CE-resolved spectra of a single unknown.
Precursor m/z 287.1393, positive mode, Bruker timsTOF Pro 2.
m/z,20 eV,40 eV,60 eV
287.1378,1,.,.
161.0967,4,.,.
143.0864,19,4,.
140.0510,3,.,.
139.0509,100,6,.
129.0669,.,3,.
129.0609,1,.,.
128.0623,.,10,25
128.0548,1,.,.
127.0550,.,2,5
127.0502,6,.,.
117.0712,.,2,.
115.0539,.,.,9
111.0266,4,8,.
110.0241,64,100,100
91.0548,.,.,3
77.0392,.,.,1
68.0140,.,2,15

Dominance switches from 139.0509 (C6H7N2O2+) to 110.0241 (C5H4NO2+) across the collision energy range.
- Which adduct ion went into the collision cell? [M+H]+
- Which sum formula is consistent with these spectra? C16H18N2O3
- Structure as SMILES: Cc1ocnc1C(=O)NCC1CCOC1c1ccccc1
- Compound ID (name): 5-methyl-N-{[(2S,3R)-2-phenyloxolan-3-yl]methyl}-1,3-oxazole-4-carboxamide
